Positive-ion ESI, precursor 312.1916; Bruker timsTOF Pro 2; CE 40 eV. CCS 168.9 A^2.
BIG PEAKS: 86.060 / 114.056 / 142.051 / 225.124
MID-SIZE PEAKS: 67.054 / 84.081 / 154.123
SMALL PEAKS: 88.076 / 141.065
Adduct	[M+H]+
Formula	C15H25N3O4
Groups	amide, lactam, alcohol, tertiary amine, morpholine, pyrrolidine
Smiles	O=C(CN1CCOCC1=O)NC1CCCC1N1CCC(O)C1
Name	N-[(1R,2S)-2-(3-hydroxypyrrolidin-1-yl)cyclopentyl]-2-(3-oxomorpholin-4-yl)acetamide
